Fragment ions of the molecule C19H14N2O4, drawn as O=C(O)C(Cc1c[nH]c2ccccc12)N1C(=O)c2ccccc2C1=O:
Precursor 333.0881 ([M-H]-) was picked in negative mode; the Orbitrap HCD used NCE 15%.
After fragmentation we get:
(116.050 3%) = C8H6N-
(159.033 29%) = C9H5NO2-
(160.040 100%) = C9H6NO2-
(333.088 11%) = C19H13N2O4-
